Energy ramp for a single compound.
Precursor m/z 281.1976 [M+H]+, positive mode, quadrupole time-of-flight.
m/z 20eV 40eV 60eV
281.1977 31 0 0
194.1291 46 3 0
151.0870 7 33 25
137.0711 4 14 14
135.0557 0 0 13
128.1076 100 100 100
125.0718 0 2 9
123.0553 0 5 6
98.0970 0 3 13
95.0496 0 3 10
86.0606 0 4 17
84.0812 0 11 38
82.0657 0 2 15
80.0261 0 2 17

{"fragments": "194.1291 C10H16N3O+; 151.0870 C8H11N2O+; 137.0711 C7H9N2O+; 135.0557 C7H7N2O+; 128.1076 C7H14NO+; 98.0970 C6H12N+; 95.0496 C6H7O+; 86.0606 C4H8NO+", "formula": "C14H24N4O2", "smiles": "COc1ccc(CN(C)C(C)CN2CCOCC2)nn1"}
